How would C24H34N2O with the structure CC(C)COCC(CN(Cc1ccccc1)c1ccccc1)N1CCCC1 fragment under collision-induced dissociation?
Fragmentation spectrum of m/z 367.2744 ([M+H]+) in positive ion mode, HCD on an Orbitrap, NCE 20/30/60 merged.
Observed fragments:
367.2739/16(C24H35N2O+) 296.2009/4(C20H26NO+) 196.1118/8(C14H14N+) 184.1694/96(C11H22NO+) 110.0960/4(C7H12N+) 91.0538/16(C7H7+) 84.0804/100(C5H10N+) 42.0337/2(C2H4N+)
